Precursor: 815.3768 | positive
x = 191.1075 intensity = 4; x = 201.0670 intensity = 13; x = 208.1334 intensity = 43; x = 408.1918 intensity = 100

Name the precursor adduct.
[2M+H]+
Write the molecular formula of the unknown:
C23H25N3O4
Top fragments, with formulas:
408.1918 C23H26N3O4+; 208.1334 C12H18NO2+; 201.0670 C11H9N2O2+; 191.1075 C12H15O2+
Report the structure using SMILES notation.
COc1ccc(C2CCCN2C(=O)CCc2nc(=O)c3ccccc3[nH]2)cc1OC
Compound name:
2-{3-[2-(3,4-dimethoxyphenyl)pyrrolidin-1-yl]-3-oxopropyl}-3,4-dihydroquinazolin-4-one
MS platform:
Bruker timsTOF Pro 2
CE:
40 eV
CCS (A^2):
270.6
